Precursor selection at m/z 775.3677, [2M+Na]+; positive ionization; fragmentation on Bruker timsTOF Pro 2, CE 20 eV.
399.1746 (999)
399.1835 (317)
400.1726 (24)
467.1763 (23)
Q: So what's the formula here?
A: C22H24N4O2
